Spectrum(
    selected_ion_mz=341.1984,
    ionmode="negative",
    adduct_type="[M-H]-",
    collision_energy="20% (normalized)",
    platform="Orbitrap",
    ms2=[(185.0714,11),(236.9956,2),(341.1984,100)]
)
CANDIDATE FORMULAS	C19H26N4O2 (+0.3 ppm), C13H32Cl2N6 (-2.6 ppm), C18H30O6 (+4.2 ppm), C17H31N2O3P (-4.5 ppm), C12H23FN10O (+4.8 ppm); 18 CHNOPSFCl formulas within 5 ppm
FORMULA	C19H26N4O2
FRAGMENTS	185.0714 C11H9N2O-
SMILES	C(Cc1cccc2[nH]ccc12)NC(=O)N1CCC(N(C)C(C)=O)CC1
